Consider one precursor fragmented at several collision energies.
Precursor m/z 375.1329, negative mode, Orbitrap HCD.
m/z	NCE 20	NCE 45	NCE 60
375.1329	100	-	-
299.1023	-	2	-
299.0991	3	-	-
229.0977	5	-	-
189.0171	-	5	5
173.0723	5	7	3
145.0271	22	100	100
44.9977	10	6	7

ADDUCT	[M-H]-
FORMULA	C20H19F3N2O2
SMILES	Cc1cc(NC(=O)c2ccccc2C(F)(F)F)ccc1N1CCCCC1=O
